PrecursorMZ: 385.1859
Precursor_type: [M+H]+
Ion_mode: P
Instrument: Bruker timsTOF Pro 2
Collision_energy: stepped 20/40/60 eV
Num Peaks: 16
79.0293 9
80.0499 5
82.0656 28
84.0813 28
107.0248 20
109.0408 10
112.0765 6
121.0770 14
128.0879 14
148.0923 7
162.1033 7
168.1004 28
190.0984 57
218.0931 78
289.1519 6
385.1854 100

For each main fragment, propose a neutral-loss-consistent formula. 218.0931 C11H12N3O2+, 168.1004 C7H13F3N+, 128.0879 C7H11FN+, 84.0813 C5H10N+, 82.0656 C5H8N+
Annotate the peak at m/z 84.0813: C5H10N+
Class-specific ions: 84.0813 = tetrahydropyridinium (piperidine type)
Suggest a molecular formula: C18H23F3N4O2
Which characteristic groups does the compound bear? amide; aniline nitrogen; nitrile; piperidine; pyrrolidine; trifluoromethyl
Structure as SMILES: C(#N)c1nc(C)oc1N1CCC(C(=O)N2CCC(C(F)(F)F)C2(C)C)CC1
